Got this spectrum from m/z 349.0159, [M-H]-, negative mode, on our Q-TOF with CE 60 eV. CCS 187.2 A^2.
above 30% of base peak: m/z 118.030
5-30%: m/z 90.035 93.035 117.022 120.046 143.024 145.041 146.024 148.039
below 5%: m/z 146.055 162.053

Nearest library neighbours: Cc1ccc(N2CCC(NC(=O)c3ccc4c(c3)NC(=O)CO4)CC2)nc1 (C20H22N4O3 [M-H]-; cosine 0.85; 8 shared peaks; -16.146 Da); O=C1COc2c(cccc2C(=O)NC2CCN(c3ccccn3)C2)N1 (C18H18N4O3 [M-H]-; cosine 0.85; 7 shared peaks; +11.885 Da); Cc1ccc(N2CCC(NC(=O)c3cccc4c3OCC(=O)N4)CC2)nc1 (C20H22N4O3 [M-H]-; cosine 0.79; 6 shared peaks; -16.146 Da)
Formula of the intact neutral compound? C16H12Cl2N2O3
Can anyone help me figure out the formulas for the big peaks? 148.039 C8H6NO2-, 146.024 C8H4NO2-, 145.041 C8H5N2O-, 143.024 C8H3N2O-, 120.046 C7H6NO-, 118.030 C7H4NO-, 93.035 C6H5O-, 90.035 C6H4N-
What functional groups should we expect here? amide, lactam, benzene ring, aryl chloride
Annotated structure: Clc1cc(Cl)ccc1CNC(=O)c1ccc2c(c1)NC(=O)CO2
